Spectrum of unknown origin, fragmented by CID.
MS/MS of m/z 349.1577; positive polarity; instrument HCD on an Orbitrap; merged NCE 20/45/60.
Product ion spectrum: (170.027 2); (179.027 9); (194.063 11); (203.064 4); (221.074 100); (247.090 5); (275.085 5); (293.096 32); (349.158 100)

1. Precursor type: [M+H]+
2. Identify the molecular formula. C18H24N2O3S
3. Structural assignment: C1(C)CCc2c(sc3ncn(C(C)C(=O)OCCCC)c(=O)c23)C1
